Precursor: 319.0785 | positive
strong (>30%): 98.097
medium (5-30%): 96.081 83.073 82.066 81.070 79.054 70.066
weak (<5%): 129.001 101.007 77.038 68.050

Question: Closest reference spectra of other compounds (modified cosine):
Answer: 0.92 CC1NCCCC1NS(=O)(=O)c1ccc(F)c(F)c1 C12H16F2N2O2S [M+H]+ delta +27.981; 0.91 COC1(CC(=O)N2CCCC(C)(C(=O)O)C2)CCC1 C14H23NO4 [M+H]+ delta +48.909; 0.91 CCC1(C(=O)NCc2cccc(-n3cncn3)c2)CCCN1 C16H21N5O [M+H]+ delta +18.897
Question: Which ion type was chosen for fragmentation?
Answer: [M+H]+
Question: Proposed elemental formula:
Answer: C12H18N2O4S2
Question: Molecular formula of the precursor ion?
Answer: C12H19N2O4S2+
Question: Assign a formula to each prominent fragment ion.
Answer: 98.097 C6H12N+; 83.073 C5H9N+; 82.066 C5H8N+
Question: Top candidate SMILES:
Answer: COC(=O)c1ccc(S(=O)(=O)NC2CCCNC2C)s1
Question: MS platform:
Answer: Bruker timsTOF Pro 2
Question: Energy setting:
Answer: 60 eV
Question: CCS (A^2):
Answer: 172.6
